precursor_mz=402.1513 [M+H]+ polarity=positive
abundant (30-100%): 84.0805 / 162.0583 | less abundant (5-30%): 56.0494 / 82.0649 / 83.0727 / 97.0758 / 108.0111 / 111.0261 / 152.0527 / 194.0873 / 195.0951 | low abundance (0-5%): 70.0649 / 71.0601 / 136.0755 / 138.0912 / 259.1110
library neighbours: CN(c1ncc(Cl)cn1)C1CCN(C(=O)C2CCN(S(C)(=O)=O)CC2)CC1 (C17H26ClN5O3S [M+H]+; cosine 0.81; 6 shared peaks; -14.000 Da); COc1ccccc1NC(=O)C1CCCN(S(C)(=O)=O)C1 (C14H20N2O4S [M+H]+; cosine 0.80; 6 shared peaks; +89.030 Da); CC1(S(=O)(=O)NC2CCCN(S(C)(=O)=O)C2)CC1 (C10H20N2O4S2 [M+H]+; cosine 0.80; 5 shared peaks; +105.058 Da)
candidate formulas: C17H27N3O4S2 (-0.7 ppm), C12H19F4N7O4 (+1.4 ppm), C9H20F5N7O5 (-1.5 ppm), C20H26F3NS2 (-4.6 ppm); 66 CHNOPSFCl formulas within 5 ppm
formula: C17H27N3O4S2
smiles: CS(=O)(=O)N1CCC(C(=O)N2CCN(CC(O)c3cccs3)CC2)CC1
instrument: Orbitrap ID-X
collision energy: NCE 60
